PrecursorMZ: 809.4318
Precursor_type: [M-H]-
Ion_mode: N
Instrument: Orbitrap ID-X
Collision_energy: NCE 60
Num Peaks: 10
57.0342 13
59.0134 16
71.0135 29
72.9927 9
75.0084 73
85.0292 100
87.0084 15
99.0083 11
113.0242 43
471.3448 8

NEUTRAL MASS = 810.4402
FORMULA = C42H66O15
CLASS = Lipids and lipid-like molecules > Prenol lipids > Terpene glycosides
NP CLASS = Terpenoids; Triterpenoids
NAME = Ilexoside xlviii
SMILES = CC1(C)CCC2(C(=O)OC3OC(CO)C(O)C(O)C3O)CCC3(C)C(=CCC4C5(C)CCC(OC6OC(C(=O)O)C(O)C(O)C6O)C(C)(CO)C5CCC43C)C2C1
REPORTED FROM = Chenopodium quinoa, Ilex rotunda, Ilex pernyi, Ilex kaushue
